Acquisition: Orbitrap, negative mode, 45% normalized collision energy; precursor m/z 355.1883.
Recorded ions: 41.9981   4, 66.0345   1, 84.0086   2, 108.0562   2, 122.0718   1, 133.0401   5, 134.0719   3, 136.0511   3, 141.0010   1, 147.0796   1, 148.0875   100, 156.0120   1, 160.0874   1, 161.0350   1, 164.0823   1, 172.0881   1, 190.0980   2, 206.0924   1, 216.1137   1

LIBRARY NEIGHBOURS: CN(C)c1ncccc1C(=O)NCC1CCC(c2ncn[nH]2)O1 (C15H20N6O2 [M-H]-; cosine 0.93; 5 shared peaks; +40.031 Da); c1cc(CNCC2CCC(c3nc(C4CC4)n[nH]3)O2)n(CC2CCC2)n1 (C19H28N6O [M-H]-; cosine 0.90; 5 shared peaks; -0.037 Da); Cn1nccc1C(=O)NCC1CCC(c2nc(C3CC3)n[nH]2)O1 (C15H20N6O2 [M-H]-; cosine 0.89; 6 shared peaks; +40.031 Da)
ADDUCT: [M-H]-
FORMULA: C18H24N6O2
PRECURSOR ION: C18H23N6O2-
DIAGNOSTIC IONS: 41.9981 = cyanate
RDBE: 10
SMILES: CN(C)c1ncccc1C(=O)NCC1CCC(c2nc(C3CC3)n[nH]2)O1
